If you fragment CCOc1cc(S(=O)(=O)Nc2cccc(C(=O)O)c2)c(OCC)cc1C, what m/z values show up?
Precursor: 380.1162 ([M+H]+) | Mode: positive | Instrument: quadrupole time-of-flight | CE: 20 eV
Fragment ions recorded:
{"m_z": [180.1155, 199.0437, 120.0441, 151.0766, 179.1088],
 "I": [100, 12, 12, 8, 5],
 "assignment": ["C11H16O2+", "C9H11O3S+", "C7H6NO+", "C9H11O2+", ""]}
